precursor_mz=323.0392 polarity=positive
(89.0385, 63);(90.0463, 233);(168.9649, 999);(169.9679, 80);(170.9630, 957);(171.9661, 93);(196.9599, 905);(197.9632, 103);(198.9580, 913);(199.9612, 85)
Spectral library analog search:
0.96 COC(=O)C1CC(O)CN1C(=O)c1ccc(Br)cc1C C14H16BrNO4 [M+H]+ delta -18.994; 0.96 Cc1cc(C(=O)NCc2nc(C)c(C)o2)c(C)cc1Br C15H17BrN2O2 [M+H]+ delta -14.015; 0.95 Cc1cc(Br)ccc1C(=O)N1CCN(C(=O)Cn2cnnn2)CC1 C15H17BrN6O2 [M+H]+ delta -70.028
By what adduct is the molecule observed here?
[M+H]+
Neutral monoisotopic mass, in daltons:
322.0317
What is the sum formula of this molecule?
C14H15BrN2O2
Molecular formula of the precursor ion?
C14H16BrN2O2+
Write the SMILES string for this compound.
c1(C)onc(C)c1N(C)C(=O)c1cccc(Br)c1C
Substance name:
3-bromo-N-(3,5-dimethyl-1,2-oxazol-4-yl)-N,2-dimethylbenzamide
Instrument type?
Bruker timsTOF Pro 2
Energy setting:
40 eV
Collision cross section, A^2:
161.2
